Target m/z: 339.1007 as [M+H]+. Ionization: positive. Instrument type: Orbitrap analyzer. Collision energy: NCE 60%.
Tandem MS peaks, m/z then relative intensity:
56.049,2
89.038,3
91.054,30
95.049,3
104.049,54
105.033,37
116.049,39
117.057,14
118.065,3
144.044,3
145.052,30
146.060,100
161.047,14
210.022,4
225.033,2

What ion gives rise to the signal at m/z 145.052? C9H7NO+
So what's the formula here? C15H18N2O5S
Q: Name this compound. methyl (2S)-3-methyl-2-(2-phenyl-1,3-oxazole-5-sulfonamido)butanoate
Resolved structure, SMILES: COC(=O)C(NS(=O)(=O)c1cnc(-c2ccccc2)o1)C(C)C
